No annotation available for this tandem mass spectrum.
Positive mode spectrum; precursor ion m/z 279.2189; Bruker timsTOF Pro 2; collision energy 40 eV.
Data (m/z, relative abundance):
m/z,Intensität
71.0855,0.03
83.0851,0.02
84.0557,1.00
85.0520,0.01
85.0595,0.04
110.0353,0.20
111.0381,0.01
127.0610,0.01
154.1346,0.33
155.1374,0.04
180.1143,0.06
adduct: [M+H]+
neutral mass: 278.2107
precursor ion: C15H27N4O+
fragments: 180.1143 C9H14N3O+, 154.1346 C8H16N3+, 110.0353 C4H4N3O+, 84.0557 C3H6N3+, 71.0855 C5H11+
formula: C15H26N4O
rdbe: 5
groups: urea; pyrazole
smiles: CC(C)CCn1nccc1NC(=O)NC1CCCCC1
